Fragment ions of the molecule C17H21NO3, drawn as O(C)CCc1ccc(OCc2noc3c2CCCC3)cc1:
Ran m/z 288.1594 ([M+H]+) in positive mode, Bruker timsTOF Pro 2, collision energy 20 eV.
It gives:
133.065: 12, 136.076: 19, 228.139: 9, 238.124: 3, 256.134: 100, 288.160: 3
Collision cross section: 176.3
